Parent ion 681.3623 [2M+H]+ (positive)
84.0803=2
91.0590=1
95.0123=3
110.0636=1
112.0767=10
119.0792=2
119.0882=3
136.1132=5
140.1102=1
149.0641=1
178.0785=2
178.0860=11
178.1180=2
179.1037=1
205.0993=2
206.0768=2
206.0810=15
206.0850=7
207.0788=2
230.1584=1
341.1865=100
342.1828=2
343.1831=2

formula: C20H24N2O3
smiles: CC(CNC(=O)C1CCN(C(=O)c2ccco2)CC1)c1ccccc1
instrument: Bruker timsTOF Pro 2
collision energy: stepped 20/40/60 eV
ccs: 269.6
